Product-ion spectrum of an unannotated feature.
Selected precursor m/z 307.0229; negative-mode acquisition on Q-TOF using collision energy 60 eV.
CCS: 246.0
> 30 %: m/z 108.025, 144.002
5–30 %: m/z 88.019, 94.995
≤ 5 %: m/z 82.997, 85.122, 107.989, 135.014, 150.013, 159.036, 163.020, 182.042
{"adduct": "[M-H]-", "formula": "C13H10ClFN4S", "rdbe": "10", "smiles": "Fc1ccc(NCc2nc(-c3cccs3)n[nH]2)c(Cl)c1"}
